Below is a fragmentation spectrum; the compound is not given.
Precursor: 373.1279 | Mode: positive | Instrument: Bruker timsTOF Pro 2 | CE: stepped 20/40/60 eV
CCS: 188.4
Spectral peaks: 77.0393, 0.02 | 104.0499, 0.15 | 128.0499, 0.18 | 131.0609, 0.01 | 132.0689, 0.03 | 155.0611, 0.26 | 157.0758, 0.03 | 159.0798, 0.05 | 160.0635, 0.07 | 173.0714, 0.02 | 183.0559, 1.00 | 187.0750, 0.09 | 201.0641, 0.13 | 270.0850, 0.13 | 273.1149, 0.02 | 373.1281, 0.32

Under [M+H]+, neutral M equals 373.1279 - 1.0073 = 372.1206 Da.
Taking C19H15F3N4O from the 119 candidates at 10 ppm (+2.2 ppm error, RDBE 13).
Given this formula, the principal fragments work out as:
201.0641 C9H8F3N2+, loss of C10H8N2O
183.0559 C11H7N2O+, loss of C8H9F3N2
104.0499 C7H6N+, loss of C12H10F3N3O
Putative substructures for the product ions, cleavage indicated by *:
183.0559 *C(=O)c1cnc(-c2ccccc2)nc1
104.0499 *CNc1ccccc1*
The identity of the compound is O=C(Nc1ccccc1NCC(F)(F)F)c1cnc(-c2ccccc2)nc1, formula C19H15F3N4O.
